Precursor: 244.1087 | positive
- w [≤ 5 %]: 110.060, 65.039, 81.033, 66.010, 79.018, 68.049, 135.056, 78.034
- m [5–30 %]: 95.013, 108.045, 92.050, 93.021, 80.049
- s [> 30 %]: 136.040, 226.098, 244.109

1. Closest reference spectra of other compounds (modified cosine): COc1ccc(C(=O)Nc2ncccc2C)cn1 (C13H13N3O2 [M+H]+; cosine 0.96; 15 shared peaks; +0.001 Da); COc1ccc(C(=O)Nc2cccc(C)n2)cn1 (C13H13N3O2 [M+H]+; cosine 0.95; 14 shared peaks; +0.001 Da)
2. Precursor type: [M+H]+
3. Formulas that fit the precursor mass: C13H13N3O2 (+2.7 ppm), C12H18ClNO2 (-4.9 ppm), C7H15F2N3O4 (-6.7 ppm), C5H18ClN7S (-7.7 ppm), C9H19ClFNO3 (-9.6 ppm); 14 CHNOPSFCl formulas within 10 ppm
4. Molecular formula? C13H13N3O2
5. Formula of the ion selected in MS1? C13H14N3O2+
6. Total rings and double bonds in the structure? 9
7. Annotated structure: COc1ccc(C(=O)Nc2cc(C)ccn2)cn1
8. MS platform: Bruker timsTOF Pro 2
9. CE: stepped 20/40/60 eV
10. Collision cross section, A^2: 154.8
